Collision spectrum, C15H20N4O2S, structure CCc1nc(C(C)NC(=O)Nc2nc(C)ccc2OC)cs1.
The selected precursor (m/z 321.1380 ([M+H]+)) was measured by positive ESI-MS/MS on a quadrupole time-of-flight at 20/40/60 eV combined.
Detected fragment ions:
85.011=5% 92.050=28% 122.048=2% 122.060=3% 124.064=4% 125.030=4% 139.087=4% 140.053=44% 142.050=3% 150.043=11% 157.080=11% 165.067=100%
CCS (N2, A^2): 173.8
